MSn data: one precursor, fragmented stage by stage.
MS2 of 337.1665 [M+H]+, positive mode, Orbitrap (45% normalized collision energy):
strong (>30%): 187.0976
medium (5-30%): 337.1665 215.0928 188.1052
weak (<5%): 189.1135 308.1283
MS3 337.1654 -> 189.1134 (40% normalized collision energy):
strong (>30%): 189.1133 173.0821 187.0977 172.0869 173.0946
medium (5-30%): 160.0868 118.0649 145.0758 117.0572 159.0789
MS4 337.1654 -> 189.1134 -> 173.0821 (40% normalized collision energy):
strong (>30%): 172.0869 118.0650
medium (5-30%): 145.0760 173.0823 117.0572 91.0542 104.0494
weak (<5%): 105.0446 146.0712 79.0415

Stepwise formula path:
C19H21N4O2+ -(C9H8O2)-> C10H13N4+ -(CH4)-> C9H9N4+
1. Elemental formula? C19H20N4O2
2. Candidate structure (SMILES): CCOc1ccccc1C(=O)NCc1cc(-c2ccncc2)nn1C
